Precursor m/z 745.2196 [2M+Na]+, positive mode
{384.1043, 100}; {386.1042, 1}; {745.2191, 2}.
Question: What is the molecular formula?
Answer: C19H20FNO3S
Question: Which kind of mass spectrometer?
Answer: Bruker timsTOF Pro 2
Question: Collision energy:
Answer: 20 eV
Question: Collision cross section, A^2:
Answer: 270.2
